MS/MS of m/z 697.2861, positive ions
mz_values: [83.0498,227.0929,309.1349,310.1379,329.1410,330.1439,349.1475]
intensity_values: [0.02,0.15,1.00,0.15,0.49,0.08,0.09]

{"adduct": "[2M+H]+", "formula": "C17H18F2N4O2", "groups": "amide; benzene ring; pyrazole", "smiles": "FC(F)c1n[nH]c(C)c1NC(=O)c1cccc(NC(=O)C2CC2C)c1", "instrument": "Bruker timsTOF Pro 2", "collision_energy": "40 eV", "ccs": "272.3"}
